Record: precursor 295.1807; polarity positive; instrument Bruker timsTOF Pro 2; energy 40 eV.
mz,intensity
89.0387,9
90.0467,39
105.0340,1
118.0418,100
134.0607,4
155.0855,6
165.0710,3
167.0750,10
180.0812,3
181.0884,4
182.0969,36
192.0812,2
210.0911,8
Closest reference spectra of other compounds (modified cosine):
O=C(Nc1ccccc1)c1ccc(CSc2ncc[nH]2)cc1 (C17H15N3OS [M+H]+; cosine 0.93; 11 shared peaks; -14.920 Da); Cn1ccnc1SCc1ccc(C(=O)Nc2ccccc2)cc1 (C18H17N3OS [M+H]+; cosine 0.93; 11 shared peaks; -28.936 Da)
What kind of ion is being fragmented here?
[M+H]+
So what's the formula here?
C19H22N2O
State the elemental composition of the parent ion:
C19H23N2O+
Putative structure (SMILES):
c1cccc(NC(=O)c2ccc(CNC3CCCC3)cc2)c1
